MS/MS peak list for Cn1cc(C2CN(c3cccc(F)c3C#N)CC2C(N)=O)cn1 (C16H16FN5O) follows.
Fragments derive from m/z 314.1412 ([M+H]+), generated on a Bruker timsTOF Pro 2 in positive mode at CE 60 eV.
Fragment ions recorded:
over 30%: 95.062	94.066 | 5 to 30%: 134.047	149.052 [C8H6FN2+]	80.051	105.046	77.040	121.077
CCS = 173.7
